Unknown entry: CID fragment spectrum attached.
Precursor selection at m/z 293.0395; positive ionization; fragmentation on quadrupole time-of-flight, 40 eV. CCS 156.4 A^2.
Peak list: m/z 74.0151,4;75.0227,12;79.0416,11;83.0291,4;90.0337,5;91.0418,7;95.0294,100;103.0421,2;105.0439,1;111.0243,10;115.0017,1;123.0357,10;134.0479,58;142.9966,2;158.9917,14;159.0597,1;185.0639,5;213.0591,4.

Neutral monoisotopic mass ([M+H]+): 293.0395 - 1.0073 = 292.0322 Da
Elemental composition C13H9FN2O3S (+1.5 ppm, RDBE 10), picked from 68 formulas within 10 ppm.
Proposed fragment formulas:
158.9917 C6H4FO2S+, loss of C7H6N2O
134.0479 C7H6N2O+, loss of C6H4FO2S
95.0294 C6H4F+, loss of C7H6N2O3S
91.0418 C6H5N+, loss of C7H5FNO3S
90.0337 C6H4N+, loss of C7H6FNO3S
75.0227 C6H3+, loss of C7H7FN2O3S
74.0151 C6H2+, loss of C7H8FN2O3S
Conclusion: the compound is O=S(=O)(Nc1noc2ccccc12)c1ccccc1F, formula C13H9FN2O3S.
